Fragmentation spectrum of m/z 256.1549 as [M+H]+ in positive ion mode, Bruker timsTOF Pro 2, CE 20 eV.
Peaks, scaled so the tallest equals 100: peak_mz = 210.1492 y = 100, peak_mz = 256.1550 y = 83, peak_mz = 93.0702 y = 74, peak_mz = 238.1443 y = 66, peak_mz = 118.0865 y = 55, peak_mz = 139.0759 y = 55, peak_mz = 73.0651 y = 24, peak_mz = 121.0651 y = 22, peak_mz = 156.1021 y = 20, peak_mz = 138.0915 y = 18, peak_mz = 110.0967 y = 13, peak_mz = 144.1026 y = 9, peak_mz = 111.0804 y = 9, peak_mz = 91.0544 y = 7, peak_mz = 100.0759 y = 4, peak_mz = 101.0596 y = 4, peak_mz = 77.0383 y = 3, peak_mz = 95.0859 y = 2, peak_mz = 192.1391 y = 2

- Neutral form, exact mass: 255.1471
- Identify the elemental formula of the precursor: C13H22NO4+
- Key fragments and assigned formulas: 238.1443 C13H20NO3+, 210.1492 C12H20NO2+, 156.1021 C8H14NO2+, 139.0759 C8H11O2+, 121.0651 C8H9O+, 118.0865 C5H12NO2+, 93.0702 C7H9+, 73.0651 C4H9O+
- How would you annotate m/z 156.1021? C8H14NO2+
- Name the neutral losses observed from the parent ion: H2O (water) to 238.1443, CH2O2 (formic acid (or H2O + CO)) to 210.1492
- Deduce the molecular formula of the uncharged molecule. C13H21NO4
- Sum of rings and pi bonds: 4
- Substructures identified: carboxylic acid; amide; alcohol
- Any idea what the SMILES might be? CC(C)(CO)C(=O)NC1CC2CC(C(=O)O)CC21
- Name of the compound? rac-(1R,5R,6S)-6-(3-hydroxy-2,2-dimethylpropanamido)bicyclo[3.2.0]heptane-3-carboxylic acid
